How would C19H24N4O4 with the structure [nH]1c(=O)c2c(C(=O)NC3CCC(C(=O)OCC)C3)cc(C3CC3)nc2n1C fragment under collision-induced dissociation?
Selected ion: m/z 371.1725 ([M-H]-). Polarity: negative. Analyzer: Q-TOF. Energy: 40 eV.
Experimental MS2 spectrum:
ProductMz | height | label
--- | --- | ---
118.0300 | 2 | C7H4NO-
132.0822 | 4 | 
159.0566 | 3 | C9H7N2O-
173.0596 | 100 | 
188.0832 | 36 | C10H10N3O-
213.0791 | 6 | C11H9N4O-
231.0884 | 15 | C11H11N4O2-
243.0888 | 10 | C12H11N4O2-
284.1273 | 12 | 
299.1509 | 11 | C16H19N4O2-
310.1066 | 5 | 
325.1305 | 28 | C17H17N4O3-
343.1407 | 37 | C17H19N4O4-
356.1486 | 77 | C18H20N4O4-
371.1718 | 38 | C19H23N4O4-
